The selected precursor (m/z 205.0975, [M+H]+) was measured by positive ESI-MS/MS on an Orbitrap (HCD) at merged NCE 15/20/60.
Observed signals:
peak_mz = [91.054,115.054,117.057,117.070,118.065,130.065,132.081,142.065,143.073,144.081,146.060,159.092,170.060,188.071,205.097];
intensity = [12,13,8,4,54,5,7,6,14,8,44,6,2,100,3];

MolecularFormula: C11H12N2O2
Annotation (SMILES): NC(Cc1c[nH]c2ccccc12)C(=O)O
Which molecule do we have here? tryptophan
